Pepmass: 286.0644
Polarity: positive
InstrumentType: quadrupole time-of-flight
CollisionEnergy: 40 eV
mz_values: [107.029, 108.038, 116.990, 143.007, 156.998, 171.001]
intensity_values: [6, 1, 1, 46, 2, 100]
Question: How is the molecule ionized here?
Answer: [M+H]+
Question: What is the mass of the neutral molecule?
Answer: 285.0568
Question: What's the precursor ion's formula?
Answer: C13H14ClFNO3+
Question: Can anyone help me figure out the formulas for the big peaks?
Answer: 171.001 C8H5ClFO+, 143.007 C7H5ClF+, 107.029 C7H4F+
Question: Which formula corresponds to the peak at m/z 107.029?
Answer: C7H4F+
Question: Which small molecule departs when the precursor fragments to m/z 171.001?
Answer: C5H9NO2
Question: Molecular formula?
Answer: C13H13ClFNO3
Question: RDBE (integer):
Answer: 7
Question: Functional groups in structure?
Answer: carboxylic acid; amide; benzene ring; pyrrolidine; aryl fluoride; aryl chloride
Question: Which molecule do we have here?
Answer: (2R)-1-(2-chloro-4-fluoro-5-methylbenzoyl)pyrrolidine-2-carboxylic acid
Question: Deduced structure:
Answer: Cc1cc(C(=O)N2CCCC2C(=O)O)c(Cl)cc1F
